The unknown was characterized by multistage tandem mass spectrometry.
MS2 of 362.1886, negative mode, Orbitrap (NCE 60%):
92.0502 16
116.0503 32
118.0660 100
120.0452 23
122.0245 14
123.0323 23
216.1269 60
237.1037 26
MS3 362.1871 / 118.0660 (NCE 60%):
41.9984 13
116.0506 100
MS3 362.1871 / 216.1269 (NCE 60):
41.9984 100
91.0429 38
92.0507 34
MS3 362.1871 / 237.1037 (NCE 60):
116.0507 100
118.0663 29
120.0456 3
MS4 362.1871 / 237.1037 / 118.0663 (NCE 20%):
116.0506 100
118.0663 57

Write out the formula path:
C22H24N3O2-, minus C14H16N2O2 gives C8H8N-
C22H24N3O2-, minus C9H8NO gives C13H16N2O-
C22H24N3O2-, minus C7H11NO gives C15H13N2O-, minus C7H5NO gives C8H8N-
ADDUCT	[M-H]-
FORMULA	C22H25N3O2
SMILES	C(CC1CCNC1)C(=O)Nc1ccc(C(=O)N2CCc3ccccc32)cc1
